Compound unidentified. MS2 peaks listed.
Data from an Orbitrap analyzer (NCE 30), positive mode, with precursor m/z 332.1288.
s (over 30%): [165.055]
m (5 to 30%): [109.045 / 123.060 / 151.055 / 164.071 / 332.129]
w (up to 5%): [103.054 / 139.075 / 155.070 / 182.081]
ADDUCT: [M+H]+
FORMULA: C18H18FNO4
SMILES: COc1ccc(C(=O)NC2(c3ccccc3F)COC2)cc1OC
